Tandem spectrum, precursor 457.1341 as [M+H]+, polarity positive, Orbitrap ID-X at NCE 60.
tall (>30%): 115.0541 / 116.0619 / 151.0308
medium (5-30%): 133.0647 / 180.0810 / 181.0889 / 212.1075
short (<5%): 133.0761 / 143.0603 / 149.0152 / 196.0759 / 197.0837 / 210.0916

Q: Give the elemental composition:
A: C24H25ClN2O3S
Q: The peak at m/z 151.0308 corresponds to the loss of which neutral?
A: C15H18N2O3S
Q: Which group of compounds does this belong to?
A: Benzene and substituted derivatives / Sulfanilides
Q: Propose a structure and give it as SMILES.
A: COc1ccc(S(=O)(=O)Nc2ccccc2CN(C)CC=Cc2ccc(Cl)cc2)cc1
Q: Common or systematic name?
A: kn-92
